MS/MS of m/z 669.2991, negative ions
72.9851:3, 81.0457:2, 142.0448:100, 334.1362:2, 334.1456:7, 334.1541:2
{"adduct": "[2M-H]-", "formula": "C14H21N7OS", "groups": "urea", "smiles": "CCCc1nnc(NC(=O)NCc2nnc3n2CCCCC3)s1", "name": "3-(5-propyl-1,3,4-thiadiazol-2-yl)-1-({5H,6H,7H,8H,9H-[1,2,4]triazolo[4,3-a]azepin-3-yl}methyl)urea", "instrument": "Bruker timsTOF Pro 2", "collision_energy": "60 eV", "ccs": "256.2"}
